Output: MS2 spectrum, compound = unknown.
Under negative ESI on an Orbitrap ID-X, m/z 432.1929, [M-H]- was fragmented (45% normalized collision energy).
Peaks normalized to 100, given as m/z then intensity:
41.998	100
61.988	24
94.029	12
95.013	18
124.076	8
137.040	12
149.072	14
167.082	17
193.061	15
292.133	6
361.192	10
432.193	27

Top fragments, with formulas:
361.192 C23H25N2O2-, 193.061 C9H9N2O3-, 167.082 C8H11N2O2-, 149.072 C8H9N2O-, 124.076 C7H10NO-, 95.013 C5H3O2-, 94.029 C5H4NO-, 41.998 CNO-
Fragment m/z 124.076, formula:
C7H10NO-
Loss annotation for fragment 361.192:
C2HNO2
Diagnostic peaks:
41.998 = cyanate
Molecular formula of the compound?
C25H27N3O4
Q: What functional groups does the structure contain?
amide, imide, urea, benzene ring
Any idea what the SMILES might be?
CC1Cc2cc(-c3ccc(CNC(=O)C4CCC5(CC4)NC(=O)NC5=O)cc3)ccc2O1
